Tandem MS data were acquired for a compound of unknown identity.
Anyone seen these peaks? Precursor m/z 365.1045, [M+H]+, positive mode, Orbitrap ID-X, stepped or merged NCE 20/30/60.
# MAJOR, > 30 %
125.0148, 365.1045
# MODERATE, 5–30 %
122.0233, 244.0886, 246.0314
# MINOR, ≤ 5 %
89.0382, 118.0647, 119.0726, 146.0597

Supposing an [M+H]+ ion, M works out to 365.1045 - 1.0073 = 364.0972 Da.
Of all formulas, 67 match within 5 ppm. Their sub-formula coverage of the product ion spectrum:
C19H13FN4O3 +0.2 ppm, 100%
C20H17N2O3P -1.3 ppm, 100%
C21H17ClN2O2 -1.7 ppm, 100%
The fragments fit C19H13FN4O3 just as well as C21H17ClN2O2, but the true formula is C21H17ClN2O2 (-1.7 ppm, RDBE 14).
Explaining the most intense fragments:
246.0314 C13H9ClNO2+, loss of C8H9N
125.0148 C7H6Cl+, loss of C14H12N2O2; chlorobenzyl
122.0233 C6H4NO2+, loss of C15H14ClN
119.0726 C8H9N+, loss of C13H9ClNO2
Parts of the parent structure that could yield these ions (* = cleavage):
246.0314 *C(=O)c1ccc(=O)n(Cc2ccccc2Cl)c1
125.0148 *Cc1ccccc1Cl
122.0233 *C(=O)c1ccc(=O)n(*)c1
119.0726 *N1CCc2ccccc21
So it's c12ccccc1CCN2C(=O)c1ccc(=O)n(Cc2ccccc2Cl)c1, which fits C21H17ClN2O2.
